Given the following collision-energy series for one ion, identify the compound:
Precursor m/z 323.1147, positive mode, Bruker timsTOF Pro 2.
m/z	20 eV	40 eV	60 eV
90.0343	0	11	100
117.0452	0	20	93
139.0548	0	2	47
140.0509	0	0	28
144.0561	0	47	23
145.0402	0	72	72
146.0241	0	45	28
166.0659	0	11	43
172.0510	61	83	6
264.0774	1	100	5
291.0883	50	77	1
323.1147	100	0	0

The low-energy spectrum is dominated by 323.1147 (C17H15N4O3+), the high-energy spectrum by 90.0343 (C6H4N+).
Which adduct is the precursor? [M+H]+
Chemical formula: C17H14N4O3
Assigned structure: COC(=O)c1ccccc1NC(=O)c1cccc(-n2cncn2)c1
